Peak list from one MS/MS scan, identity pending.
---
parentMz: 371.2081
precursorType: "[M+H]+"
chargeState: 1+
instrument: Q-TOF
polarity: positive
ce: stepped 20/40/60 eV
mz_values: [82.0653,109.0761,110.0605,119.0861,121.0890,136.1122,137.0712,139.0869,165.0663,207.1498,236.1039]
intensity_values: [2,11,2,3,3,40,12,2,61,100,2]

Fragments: 207.1498 C12H19N2O+; 165.0663 C8H9N2O2+; 136.1122 C9H14N+
Formula: C20H26N4O3
Rdbe: 10
Smiles: Cc1cc(C)c(NC(=O)CN(C)C(=O)Nc2c(C)ccn(C)c2=O)c(C)c1
